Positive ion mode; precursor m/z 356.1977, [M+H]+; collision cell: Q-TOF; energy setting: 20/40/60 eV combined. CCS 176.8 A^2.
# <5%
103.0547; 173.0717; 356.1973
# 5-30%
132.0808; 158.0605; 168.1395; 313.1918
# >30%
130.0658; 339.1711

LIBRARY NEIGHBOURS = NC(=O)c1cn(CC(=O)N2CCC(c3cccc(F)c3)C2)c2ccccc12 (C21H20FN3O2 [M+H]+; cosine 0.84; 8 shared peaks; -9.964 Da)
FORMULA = C20H25N3O3
FRAGMENTS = 339.1711 C20H23N2O3+; 313.1918 C19H25N2O2+; 158.0605 C10H8NO+; 132.0808 C9H10N+; 130.0658 C9H8N+
NAME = 1-{2-[3-(oxan-4-yl)pyrrolidin-1-yl]-2-oxoethyl}-1H-indole-3-carboxamide
SMILES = NC(=O)c1cn(CC(=O)N2CCC(C3CCOCC3)C2)c2ccccc12
